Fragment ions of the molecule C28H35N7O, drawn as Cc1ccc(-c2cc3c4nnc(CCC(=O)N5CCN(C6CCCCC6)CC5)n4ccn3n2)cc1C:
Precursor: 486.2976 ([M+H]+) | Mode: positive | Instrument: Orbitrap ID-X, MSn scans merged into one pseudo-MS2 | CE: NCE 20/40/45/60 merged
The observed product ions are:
      m/z rel. int.       ion
   77.038        28     C6H5+
   79.054        88     C6H7+
   90.034        29
  103.054        45     C8H7+
  105.070        48     C8H9+
  117.045        83
  169.170        40 C10H21N2+
  221.082        43
  222.090        34
  232.087        66
  233.095        72
  236.106        29
  276.125      1000 C16H14N5+
  290.140        64 C17H16N5+
  318.135       772 C18H16N5O+
  486.296       341 C28H36N7O+
